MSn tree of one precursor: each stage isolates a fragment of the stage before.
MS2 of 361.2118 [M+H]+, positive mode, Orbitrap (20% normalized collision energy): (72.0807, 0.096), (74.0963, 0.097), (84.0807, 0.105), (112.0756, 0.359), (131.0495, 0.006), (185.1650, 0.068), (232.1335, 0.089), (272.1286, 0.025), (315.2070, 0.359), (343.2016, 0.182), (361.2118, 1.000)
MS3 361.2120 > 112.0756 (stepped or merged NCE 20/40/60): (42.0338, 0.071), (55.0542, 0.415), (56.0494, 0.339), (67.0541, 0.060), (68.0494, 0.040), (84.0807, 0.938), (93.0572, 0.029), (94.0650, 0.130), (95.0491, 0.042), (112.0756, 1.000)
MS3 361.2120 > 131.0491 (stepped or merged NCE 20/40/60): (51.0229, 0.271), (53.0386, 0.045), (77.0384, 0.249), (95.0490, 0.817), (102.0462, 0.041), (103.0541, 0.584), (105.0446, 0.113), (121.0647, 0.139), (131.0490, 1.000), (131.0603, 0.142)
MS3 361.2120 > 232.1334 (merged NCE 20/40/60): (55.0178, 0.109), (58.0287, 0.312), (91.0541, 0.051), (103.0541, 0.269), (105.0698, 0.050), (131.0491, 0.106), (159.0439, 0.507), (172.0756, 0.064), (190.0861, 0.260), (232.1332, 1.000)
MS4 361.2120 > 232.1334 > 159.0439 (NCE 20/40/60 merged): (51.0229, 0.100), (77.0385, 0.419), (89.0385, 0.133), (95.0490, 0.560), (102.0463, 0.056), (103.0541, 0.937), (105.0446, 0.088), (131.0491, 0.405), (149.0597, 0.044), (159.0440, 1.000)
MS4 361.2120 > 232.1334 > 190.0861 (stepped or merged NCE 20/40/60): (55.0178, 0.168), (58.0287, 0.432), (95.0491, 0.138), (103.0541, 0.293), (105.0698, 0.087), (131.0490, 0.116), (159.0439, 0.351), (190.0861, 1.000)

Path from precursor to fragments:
C20H29N2O4+ -(C14H19NO3)-> C6H10NO+
C20H29N2O4+ -(C11H22N2O3)-> C9H7O+
C20H29N2O4+ -(C6H11NO2)-> C14H18NO2+ -(C4H11N)-> C10H7O2+
C20H29N2O4+ -(C6H11NO2)-> C14H18NO2+ -(C3H6)-> C11H12NO2+
1. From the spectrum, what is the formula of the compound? C20H28N2O4
2. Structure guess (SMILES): CC(C)N(C)C(=O)C1CCN(C(=O)CCc2ccc(C(=O)O)cc2)CC1
